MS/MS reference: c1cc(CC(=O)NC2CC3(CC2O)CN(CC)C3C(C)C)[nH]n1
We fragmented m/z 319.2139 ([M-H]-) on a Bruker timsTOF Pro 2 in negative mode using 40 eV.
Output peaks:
79.0307=0.09 "C4H3N2-"
81.0463=1.00 "C4H5N2-"
105.0355=0.02
107.0252=0.57 "C5H3N2O-"
110.0610=0.05 "C6H8NO-"
124.0523=0.05 "C5H6N3O-"
138.0571=0.03 "C7H8NO2-"
319.2139=0.08 "C17H27N4O2-"
Ion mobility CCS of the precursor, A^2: 184.6
